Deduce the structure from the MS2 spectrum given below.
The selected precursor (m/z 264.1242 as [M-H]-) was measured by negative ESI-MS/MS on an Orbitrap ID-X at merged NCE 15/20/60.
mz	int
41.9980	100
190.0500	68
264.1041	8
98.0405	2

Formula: C14H19NO4
Groups: carboxylic acid; carbamate; benzene ring
Smiles: CC(C)(C)OC(=O)NC(CC(=O)O)c1ccccc1
